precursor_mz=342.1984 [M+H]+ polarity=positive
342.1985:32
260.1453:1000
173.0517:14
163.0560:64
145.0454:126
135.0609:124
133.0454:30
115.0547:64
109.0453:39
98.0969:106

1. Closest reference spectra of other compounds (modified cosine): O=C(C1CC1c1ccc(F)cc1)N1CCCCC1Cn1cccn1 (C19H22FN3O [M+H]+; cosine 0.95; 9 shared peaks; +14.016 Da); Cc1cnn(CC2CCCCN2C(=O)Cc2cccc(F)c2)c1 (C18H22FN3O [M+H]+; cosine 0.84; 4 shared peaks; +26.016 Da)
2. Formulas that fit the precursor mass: C20H24FN3O (+2.3 ppm), C13H21F2N9 (+6.8 ppm), C11H28ClN7O3 (-9.1 ppm); 30 CHNOPSFCl formulas within 10 ppm
3. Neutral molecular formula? C20H24FN3O
4. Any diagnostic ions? 109.0453 = fluorobenzyl
5. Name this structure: 1-[2-(2-fluorophenyl)cyclopropanecarbonyl]-2-[(4-methyl-1H-pyrazol-1-yl)methyl]piperidine
6. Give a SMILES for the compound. Cc1cnn(CC2CCCCN2C(=O)C2CC2c2ccccc2F)c1
7. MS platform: Bruker timsTOF Pro 2
8. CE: 20/40/60 eV combined
9. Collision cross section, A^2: 184.1
